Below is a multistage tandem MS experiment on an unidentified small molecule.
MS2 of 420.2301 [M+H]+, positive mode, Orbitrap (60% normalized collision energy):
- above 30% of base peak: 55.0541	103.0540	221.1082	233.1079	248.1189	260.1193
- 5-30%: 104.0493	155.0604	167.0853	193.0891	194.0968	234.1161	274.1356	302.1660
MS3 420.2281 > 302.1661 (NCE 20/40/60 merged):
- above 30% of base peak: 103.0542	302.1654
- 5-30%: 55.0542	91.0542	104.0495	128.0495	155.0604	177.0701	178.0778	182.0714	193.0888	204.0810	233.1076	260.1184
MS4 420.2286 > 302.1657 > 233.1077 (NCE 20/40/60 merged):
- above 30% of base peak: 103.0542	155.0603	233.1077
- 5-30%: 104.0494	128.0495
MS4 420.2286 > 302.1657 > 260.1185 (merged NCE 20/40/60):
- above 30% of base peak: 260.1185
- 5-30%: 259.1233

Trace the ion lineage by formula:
C25H30N3O3+ -(C5H10O3)-> C20H20N3+ -(C4H7N)-> C16H13N2+
C25H30N3O3+ -(C5H10O3)-> C20H20N3+ -(C3H6)-> C17H14N3+
Neutral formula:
C25H29N3O3
Inferred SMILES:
C(CCCOCC(=O)O)N(c1cnc(-c2ccccc2)c(-c2ccccc2)n1)C(C)C
